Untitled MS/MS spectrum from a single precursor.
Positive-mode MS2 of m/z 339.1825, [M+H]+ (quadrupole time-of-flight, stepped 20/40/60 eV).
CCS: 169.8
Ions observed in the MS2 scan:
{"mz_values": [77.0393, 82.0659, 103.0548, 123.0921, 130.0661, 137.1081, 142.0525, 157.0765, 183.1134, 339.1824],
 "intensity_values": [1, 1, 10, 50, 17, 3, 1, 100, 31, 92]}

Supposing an [M+H]+ ion, M works out to 339.1825 - 1.0073 = 338.1752 Da.
Elemental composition C19H22N4O2 (+2.8 ppm, RDBE 11), picked from 37 formulas within 10 ppm.
Fragment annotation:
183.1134 C9H15N2O2+, loss of C10H8N2
157.0765 C10H9N2+, loss of C9H14N2O2
123.0921 C7H11N2+, loss of C12H12N2O2
103.0548 C8H7+, loss of C11H16N4O2
Product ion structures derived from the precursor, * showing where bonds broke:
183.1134 *OC(=O)CCc1c(C)nn(C)c1C
157.0765 *Cc1ccc(-c2c[nH]cn2)cc1
123.0921 *Cc1c(C)nn(C)c1C
Pretty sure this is c1(C)c(CCC(=O)OCc2ccc(-c3c[nH]cn3)cc2)c(C)nn1C - formula checks out as C19H22N4O2.
